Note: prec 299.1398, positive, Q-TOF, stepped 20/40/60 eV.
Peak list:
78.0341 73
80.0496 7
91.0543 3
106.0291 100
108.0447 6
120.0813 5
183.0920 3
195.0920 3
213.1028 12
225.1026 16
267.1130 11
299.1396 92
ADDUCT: [M+H]+
FORMULA: C17H18N2O3
SMILES: COC(=O)CCN(C(=O)c1cccnc1)c1ccccc1C
